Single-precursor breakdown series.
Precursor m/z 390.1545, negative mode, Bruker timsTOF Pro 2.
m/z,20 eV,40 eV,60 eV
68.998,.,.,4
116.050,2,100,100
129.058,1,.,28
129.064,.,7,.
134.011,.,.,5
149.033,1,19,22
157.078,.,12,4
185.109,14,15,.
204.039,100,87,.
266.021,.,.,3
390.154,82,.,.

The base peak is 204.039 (C7H5F3N3O-) when the collision energy is low and 116.050 (C8H6N-) when it is high.
- Adduct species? [M-H]-
- Product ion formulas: 204.039 C7H5F3N3O-; 185.109 C12H13N2-; 149.033 C5H4F3N2-; 116.050 C8H6N-
- What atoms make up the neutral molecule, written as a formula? C19H20F3N5O
- In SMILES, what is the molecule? Cn1cc(CNC(=O)N2CCCn3c(cc4ccccc43)C2)c(C(F)(F)F)n1
